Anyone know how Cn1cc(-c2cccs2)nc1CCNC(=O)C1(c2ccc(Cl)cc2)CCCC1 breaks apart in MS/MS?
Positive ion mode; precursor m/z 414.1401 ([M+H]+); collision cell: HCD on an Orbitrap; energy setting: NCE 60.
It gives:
abundant, over 30%: 191.063 / 179.062 / 125.015. less abundant, 5 to 30%: 208.090 / 138.037 / 67.054. low abundance, up to 5%: 218.075 / 178.056 / 97.010.
